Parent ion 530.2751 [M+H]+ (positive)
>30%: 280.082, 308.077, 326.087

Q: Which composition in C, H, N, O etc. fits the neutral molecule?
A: C29H39NO8
Q: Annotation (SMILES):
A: Oc1c2c(cc(OC)c1OCC=C(C)CCC=C(C)CCC=C(C)C)C(=O)N(C(CCC(=O)O)C(=O)O)C2
Q: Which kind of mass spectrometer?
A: Orbitrap ID-X
Q: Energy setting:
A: NCE 20%
